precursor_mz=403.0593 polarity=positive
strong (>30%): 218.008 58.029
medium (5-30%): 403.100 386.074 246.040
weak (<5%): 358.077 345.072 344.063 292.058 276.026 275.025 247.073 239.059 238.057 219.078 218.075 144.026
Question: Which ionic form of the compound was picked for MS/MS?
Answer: [M+H]+
Question: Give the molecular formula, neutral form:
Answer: C16H16F2N2O4S2
Question: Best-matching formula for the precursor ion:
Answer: C16H17F2N2O4S2+
Question: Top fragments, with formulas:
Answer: 246.040 C10H10F2NO2S+; 218.008 C8H6F2NO2S+; 58.029 C2H4NO+
Question: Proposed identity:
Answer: PEPA
Question: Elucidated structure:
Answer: NC(=O)COc1c(F)cc(SCCNS(=O)(=O)c2ccccc2)cc1F
Question: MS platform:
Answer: Orbitrap ID-X, MSn scans merged into one pseudo-MS2
Question: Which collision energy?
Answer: merged NCE 20/30/40/60
